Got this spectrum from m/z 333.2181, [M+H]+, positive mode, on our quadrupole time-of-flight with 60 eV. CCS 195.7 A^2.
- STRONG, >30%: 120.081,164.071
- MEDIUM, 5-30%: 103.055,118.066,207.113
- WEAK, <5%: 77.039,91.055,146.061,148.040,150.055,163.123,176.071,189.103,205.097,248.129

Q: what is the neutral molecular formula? C19H28N2O3
Which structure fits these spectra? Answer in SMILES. CC(C)N1CCN(c2ccc(C(=O)OC3CCOCC3)cc2)CC1
